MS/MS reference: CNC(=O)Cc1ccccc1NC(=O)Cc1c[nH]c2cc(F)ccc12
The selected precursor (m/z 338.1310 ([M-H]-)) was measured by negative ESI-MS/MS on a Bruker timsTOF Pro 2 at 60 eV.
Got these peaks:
(106.0668 0.72)
(116.0476 0.03)
(126.0355 0.40)
(132.0459 1.00)
(134.0403 0.08)
(146.0416 0.88)
(148.0569 0.14)
Ion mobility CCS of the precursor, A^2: 174.9
